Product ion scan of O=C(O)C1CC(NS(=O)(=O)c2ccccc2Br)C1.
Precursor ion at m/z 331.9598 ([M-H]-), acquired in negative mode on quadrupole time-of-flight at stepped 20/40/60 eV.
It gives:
Product m/z	RA	assignment
331.961	187	C11H11BrNO4S-
287.970	243	C10H11BrNO2S-
233.922	61	C6H5BrNO2S-
218.912	768	C6H4BrO2S-
142.880	292
78.919	999	Br-
